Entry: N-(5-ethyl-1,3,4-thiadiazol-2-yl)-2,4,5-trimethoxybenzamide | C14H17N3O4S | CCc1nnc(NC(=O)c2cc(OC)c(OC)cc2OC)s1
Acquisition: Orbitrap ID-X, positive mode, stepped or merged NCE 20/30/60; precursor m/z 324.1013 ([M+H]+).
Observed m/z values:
{"ions": {"79.054": 0.03, "95.049": 0.03, "122.036": [0.03, "C7H6O2+"], "123.044": [0.03, "C7H7O2+"], "124.052": [0.02, "C7H8O2+"], "151.039": [0.09, "C8H7O3+"], "152.047": [0.08, "C8H8O3+"], "155.070": [0.03, "C8H11O3+"], "180.042": [0.02, "C9H8O4+"], "195.065": [1.00, "C10H11O4+"], "198.052": 0.07, "324.101": [0.12, "C14H18N3O4S+"]}}
